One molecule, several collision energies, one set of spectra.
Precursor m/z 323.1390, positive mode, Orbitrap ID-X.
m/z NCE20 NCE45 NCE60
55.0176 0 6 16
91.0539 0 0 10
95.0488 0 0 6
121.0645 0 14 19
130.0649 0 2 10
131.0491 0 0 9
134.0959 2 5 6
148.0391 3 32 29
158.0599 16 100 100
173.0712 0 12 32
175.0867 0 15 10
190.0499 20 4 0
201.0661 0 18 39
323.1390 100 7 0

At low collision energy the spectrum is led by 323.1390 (C19H19N2O3+); at high energy, 158.0599 (C10H8NO+) takes over.
Question: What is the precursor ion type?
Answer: [M+H]+
Question: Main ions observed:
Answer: 201.0661 C11H9N2O2+; 175.0867 C10H11N2O+; 173.0712 C10H9N2O+; 158.0599 C10H8NO+; 148.0391 C8H6NO2+; 121.0645 C8H9O+; 55.0176 C3H3O+
Question: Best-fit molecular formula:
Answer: C19H18N2O3
Question: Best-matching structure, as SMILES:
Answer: COc1ccccc1CC(=O)NCc1ccc(-c2ccco2)nc1
